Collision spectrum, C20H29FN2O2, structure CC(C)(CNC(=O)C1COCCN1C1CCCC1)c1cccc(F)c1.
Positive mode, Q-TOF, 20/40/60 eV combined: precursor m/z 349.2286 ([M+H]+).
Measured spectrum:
mz,intensity
86.0607,357
109.0456,25
154.1238,999
168.1192,21
281.1669,65
349.2288,894
